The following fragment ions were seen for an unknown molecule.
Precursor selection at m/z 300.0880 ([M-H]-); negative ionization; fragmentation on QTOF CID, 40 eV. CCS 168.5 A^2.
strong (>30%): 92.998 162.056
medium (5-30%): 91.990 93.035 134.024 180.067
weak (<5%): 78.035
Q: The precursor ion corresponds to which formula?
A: C16H14NO5-
Q: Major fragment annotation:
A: 180.067 C9H10NO3-; 162.056 C9H8NO2-; 134.024 C7H4NO2-; 93.035 C6H5O-; 92.998 C5HO2-
Q: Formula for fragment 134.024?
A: C7H4NO2-
Q: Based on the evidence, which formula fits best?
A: C16H15NO5
Q: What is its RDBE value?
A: 10
Q: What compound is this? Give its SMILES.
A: O=C(O)C1CCCN1C(=O)c1ccc(Oc2ccccc2)o1
